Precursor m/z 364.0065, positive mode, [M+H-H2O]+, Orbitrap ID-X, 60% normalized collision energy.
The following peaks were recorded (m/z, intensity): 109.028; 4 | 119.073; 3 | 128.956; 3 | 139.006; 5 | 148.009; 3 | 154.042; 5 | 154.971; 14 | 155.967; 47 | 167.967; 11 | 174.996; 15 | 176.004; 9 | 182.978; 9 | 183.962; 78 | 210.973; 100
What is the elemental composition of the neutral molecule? C16H13Cl2N3O2S
Propose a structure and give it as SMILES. O=C(NCC(O)c1cccc(Cl)c1)c1cn[nH]c1-c1ccc(Cl)s1
